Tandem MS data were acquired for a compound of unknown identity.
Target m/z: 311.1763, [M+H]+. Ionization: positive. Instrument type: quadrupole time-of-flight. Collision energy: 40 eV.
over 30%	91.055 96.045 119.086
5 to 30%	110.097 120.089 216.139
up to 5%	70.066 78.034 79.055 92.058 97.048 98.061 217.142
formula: C19H22N2O2
smiles: N1(C(=O)C(C)(C)c2ccccc2)CCC(Oc2cccnc2)C1
